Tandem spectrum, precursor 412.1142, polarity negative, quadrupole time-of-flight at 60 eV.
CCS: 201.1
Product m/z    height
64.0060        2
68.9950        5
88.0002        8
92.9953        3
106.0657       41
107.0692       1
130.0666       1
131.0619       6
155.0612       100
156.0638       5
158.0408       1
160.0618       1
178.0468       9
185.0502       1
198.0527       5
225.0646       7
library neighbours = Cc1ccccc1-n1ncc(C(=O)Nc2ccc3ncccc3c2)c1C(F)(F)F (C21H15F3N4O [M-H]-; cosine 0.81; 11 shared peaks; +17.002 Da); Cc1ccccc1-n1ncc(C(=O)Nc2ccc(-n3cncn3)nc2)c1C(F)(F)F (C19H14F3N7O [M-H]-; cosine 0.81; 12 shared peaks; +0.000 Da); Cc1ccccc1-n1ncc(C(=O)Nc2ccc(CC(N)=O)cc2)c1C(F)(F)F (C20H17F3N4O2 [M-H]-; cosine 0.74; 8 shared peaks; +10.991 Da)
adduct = [M-H]-
formula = C19H14F3N7O
smiles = Cc1cccc(-n2ncc(C(=O)Nc3ccc(-n4nccn4)nc3)c2C(F)(F)F)c1
